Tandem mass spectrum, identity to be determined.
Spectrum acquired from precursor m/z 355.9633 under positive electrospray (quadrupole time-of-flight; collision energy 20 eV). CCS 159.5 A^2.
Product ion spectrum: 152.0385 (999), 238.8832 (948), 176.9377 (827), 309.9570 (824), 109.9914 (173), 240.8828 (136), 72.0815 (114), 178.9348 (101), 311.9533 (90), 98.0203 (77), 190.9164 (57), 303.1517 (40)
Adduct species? [M+H]+. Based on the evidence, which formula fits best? C10H14BrNO4S2. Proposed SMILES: CCCN(CC(=O)O)S(=O)(=O)c1sc(C)cc1Br.
